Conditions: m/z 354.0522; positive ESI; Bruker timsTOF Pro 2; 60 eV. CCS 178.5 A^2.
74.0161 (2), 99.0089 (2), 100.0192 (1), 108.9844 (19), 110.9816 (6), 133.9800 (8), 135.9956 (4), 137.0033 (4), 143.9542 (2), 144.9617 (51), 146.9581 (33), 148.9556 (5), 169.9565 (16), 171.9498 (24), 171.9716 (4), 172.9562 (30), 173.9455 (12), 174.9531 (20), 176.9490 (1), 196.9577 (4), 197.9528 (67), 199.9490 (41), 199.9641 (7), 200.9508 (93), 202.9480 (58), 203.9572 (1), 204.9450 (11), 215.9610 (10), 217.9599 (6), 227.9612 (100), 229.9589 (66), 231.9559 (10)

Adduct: [M+H]+. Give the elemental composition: C14H13Cl2N5O2. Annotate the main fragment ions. 227.9612 C9H4Cl2NO2+, 215.9610 C8H4Cl2NO2+, 200.9508 C8H3Cl2O2+, 197.9528 C8H2Cl2NO+, 172.9562 C7H3Cl2O+, 169.9565 C7H2Cl2N+, 144.9617 C6H3Cl2+, 108.9844 C6H2Cl+. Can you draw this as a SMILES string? CCCCn1nnnc1CN1C(=O)c2cc(Cl)c(Cl)cc2C1=O.
